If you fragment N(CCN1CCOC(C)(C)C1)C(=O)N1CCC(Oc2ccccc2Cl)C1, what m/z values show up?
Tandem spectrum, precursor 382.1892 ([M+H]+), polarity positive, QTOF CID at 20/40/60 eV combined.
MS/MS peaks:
185.1292 | 100; 382.1898 | 90; 99.0561 | 88; 267.0899 | 71; 140.0951 | 26; 139.0874 | 19; 198.0685 | 12
CCS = 186.5
